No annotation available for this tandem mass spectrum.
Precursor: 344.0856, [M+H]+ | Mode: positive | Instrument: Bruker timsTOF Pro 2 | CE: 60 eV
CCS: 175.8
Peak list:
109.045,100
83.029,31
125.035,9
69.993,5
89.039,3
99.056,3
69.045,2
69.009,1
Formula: C14H12F3N3O4
What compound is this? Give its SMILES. Cc1cc(NC(=O)C(=O)NCc2ccccc2OC(F)(F)F)no1
